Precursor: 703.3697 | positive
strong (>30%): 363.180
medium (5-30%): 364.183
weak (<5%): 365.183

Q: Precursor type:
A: [2M+Na]+
Q: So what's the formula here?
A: C19H24N4O2
Q: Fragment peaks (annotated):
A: 363.180 C19H24N4NaO2+
Q: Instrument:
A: Bruker timsTOF Pro 2
Q: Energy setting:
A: 40 eV
Q: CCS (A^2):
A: 262.7
